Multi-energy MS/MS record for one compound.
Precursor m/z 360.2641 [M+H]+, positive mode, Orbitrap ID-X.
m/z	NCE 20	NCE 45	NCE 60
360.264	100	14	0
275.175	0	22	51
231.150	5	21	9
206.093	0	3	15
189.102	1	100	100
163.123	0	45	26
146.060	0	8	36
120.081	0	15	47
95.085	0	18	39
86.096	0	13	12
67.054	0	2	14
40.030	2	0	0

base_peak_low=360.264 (C21H34N3O2+); base_peak_high=189.102 (C11H13N2O+)
- Fragment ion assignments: 275.175 C16H23N2O2+, 231.150 C14H19N2O+, 189.102 C11H13N2O+, 163.123 C10H15N2+, 146.060 C9H8NO+, 120.081 C8H10N+, 95.085 C7H11+, 86.096 C5H12N+
- Write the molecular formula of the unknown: C21H33N3O2
- SMILES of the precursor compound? CC(C)N1CCN(c2ccc(C(=O)NCC3CCCCC3O)cc2)CC1
